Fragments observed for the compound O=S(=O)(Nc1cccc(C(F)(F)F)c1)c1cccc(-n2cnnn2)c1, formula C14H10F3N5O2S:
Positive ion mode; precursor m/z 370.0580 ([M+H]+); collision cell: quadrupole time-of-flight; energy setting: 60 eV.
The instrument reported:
large (>30%)	118.0527 119.0604 114.0278 91.0419
medium (5-30%)	90.0341 117.0450 161.0454 140.0307
CCS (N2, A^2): 176.7
